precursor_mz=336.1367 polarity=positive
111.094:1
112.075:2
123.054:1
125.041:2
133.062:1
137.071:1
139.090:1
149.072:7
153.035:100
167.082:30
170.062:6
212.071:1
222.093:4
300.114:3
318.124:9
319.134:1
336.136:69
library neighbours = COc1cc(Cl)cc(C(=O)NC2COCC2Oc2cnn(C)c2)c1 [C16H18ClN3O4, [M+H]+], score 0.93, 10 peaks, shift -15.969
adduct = [M+H]+
neutral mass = 335.1281
candidate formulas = C16H18FN3O4 (+3.8 ppm), C14H20F3N3OS (+4.5 ppm), C10H19FN7O3P (+6.9 ppm), C16H21ClF3NO (+9.1 ppm); 58 CHNOPSFCl formulas within 10 ppm
formula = C16H18FN3O4
fragments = 318.124 C16H17FN3O3+; 222.093 C12H13FNO2+; 170.062 C8H9FNO2+; 153.035 C8H6FO2+
neutral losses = H2O (water) to 318.124
rdbe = 9
name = 2-fluoro-3-methoxy-N-[(3S,4S)-4-[(1-methyl-1H-pyrazol-4-yl)oxy]oxolan-3-yl]benzamide
smiles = COc1cccc(C(=O)NC2COCC2Oc2cnn(C)c2)c1F
instrument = Bruker timsTOF Pro 2
collision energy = 20 eV
